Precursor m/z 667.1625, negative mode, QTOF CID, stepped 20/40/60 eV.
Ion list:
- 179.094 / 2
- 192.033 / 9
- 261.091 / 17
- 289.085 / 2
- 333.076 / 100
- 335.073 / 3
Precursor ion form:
[2M-H]-
exact_mass_neutral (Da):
334.0833
Give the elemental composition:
C15H15ClN4O3
Fragment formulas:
333.076 C15H14ClN4O3-; 261.091 C13H14ClN4-; 192.033 C9H7ClN3-
Does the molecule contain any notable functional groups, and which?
carboxylic acid; amide; benzene ring; aryl chloride
Output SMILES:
Cc1nc(C(=O)N(CC(=O)O)C2CC2)nn1-c1ccc(Cl)cc1
